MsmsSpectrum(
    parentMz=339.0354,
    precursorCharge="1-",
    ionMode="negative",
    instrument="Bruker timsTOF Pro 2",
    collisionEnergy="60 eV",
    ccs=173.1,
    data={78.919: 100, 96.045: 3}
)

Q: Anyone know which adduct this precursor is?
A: [M-H]-
Q: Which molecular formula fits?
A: C14H17BrN2O3
Q: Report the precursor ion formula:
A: C14H16BrN2O3-
Q: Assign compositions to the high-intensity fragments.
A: 78.919 Br-
Q: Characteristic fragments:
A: 78.919 = bromide
Q: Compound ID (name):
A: 5-bromo-N-[2-(3,5-dimethyl-1,2-oxazol-4-yl)propan-2-yl]-4-methylfuran-2-carboxamide
Q: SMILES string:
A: Cc1cc(C(=O)NC(C)(C)c2c(C)noc2C)oc1Br
